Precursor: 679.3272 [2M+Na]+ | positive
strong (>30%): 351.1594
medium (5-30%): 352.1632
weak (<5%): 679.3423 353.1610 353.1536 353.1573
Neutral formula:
C18H21FN4O
Which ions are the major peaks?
351.1594 C18H21FN4NaO+
Instrument:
Bruker timsTOF Pro 2
CE:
stepped 20/40/60 eV
CCS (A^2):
266.1
